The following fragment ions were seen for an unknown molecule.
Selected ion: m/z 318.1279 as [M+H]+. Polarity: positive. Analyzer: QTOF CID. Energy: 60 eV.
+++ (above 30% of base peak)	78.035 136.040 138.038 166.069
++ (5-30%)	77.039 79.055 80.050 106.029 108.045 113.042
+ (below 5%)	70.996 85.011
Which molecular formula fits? C16H19N3O2S
Structure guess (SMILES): COc1ncccc1C(=O)NCCc1nc2c(s1)CCCC2
Name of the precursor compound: 2-methoxy-N-[2-(4,5,6,7-tetrahydro-1,3-benzothiazol-2-yl)ethyl]pyridine-3-carboxamide
